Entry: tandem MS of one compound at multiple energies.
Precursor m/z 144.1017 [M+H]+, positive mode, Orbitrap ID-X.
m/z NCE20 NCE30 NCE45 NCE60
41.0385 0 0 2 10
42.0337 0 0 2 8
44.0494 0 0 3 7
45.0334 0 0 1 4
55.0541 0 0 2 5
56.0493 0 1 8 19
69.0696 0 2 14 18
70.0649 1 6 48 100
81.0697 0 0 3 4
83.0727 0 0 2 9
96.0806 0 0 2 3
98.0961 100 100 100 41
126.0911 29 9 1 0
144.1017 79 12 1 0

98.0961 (C6H12N+) dominates at low energy and 70.0649 (C4H8N+) at high energy.
{"fragments": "126.0911 C7H12NO+, 98.0961 C6H12N+, 70.0649 C4H8N+, 69.0696 C5H9+, 56.0493 C3H6N+, 41.0385 C3H5+", "formula": "C7H13NO2", "smiles": "CC1(C(=O)O)CCCNC1"}
